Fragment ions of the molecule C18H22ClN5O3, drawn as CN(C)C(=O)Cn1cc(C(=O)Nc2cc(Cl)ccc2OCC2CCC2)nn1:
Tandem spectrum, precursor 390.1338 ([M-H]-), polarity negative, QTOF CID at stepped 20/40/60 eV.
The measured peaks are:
m_z <- c(151.0513, 140.9987, 210.0692, 234.0691, 164.9987, 142.0061, 362.1270, 123.0563, 191.0016, 206.9969, 276.0672, 193.0172)
RelativeIntensity <- c(1000, 608, 551, 324, 242, 218, 175, 169, 147, 126, 125, 85)
ann <- c(NA, NA, "C11H13ClNO-", NA, NA, "C6H5ClNO-", NA, NA, NA, NA, NA, NA)
Collision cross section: 198.6
